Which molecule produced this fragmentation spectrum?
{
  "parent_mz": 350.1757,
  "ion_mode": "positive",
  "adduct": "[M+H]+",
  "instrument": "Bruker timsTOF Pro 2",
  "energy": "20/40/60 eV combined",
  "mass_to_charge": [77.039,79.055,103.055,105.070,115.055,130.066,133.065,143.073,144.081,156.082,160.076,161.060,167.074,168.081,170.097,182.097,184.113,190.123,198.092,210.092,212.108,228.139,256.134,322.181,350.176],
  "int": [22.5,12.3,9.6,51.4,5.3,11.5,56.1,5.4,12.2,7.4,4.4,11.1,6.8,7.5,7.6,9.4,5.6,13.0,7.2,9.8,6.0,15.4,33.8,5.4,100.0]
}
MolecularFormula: C22H23NO3. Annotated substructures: amide, benzene ring. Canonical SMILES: O=C(N1CC2(CCOCC2)c2ccccc21)C1(Oc2ccccc2)CC1.
